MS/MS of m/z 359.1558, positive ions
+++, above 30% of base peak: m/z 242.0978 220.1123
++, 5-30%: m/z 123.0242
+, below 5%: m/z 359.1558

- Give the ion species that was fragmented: [M+H]+
- Formulas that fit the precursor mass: C12H24F2N4O4S (-0.3 ppm), C23H19FN2O (+1.1 ppm), C13H26O11 (+2.8 ppm), C13H25F3N4S2 (+3.5 ppm), C15H18N8O3 (-4.6 ppm); 39 CHNOPSFCl formulas within 5 ppm
- Which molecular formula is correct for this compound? C23H19FN2O
- What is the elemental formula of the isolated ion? C23H20FN2O+
- Anyone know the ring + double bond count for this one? 15
- Predicted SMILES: O=C(NCC(c1ccccc1)c1c[nH]c2ccccc12)c1ccc(F)cc1
- Instrument: Orbitrap ID-X
- Which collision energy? 15% (normalized)
